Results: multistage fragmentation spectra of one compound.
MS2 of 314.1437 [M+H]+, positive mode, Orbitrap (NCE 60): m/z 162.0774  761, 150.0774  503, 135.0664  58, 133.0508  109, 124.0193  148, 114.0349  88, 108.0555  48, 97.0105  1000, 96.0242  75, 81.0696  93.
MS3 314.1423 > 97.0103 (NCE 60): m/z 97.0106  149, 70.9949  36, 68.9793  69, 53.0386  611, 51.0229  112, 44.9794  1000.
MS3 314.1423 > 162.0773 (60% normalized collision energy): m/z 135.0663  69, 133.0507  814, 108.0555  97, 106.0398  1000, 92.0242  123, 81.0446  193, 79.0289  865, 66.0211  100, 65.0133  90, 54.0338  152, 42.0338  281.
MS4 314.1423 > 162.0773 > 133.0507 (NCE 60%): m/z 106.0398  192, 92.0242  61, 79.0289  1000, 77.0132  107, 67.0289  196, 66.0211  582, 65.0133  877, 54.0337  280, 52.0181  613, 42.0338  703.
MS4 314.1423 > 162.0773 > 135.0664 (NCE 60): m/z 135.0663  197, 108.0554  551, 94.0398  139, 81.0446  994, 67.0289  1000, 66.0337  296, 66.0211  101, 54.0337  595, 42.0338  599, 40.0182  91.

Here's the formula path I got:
C16H20N5S+ -(C11H15N5)-> C5H5S+
C16H20N5S+ -(C9H12S)-> C7H8N5+ -(CH3N)-> C6H5N4+
C16H20N5S+ -(C9H12S)-> C7H8N5+ -(CHN)-> C6H7N4+
{"formula": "C16H19N5S", "smiles": "Cn1cnc2c(NCC3(c4ccsc4)CCCC3)ncnc21"}
